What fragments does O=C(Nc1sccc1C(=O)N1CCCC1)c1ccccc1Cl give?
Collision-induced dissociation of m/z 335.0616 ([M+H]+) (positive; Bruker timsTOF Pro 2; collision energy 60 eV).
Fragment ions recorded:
72.0810  10 / 74.0153  4 / 75.0232  12 / 111.0000  83 / 138.9951  100
Collision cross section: 173.0
